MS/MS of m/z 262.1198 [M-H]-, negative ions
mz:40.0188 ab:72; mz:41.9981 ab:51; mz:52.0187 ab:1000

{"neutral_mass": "263.1270", "formula": "C13H17N3O3", "fragments": "52.0187 C3H2N-, 41.9981 CNO-, 40.0188 C2H2N-", "rdbe": "7", "smiles": "Cc1ccc(C(=O)N2CCCC(C)(C(=O)O)C2)nn1", "instrument": "Orbitrap ID-X", "collision_energy": "NCE 60%"}
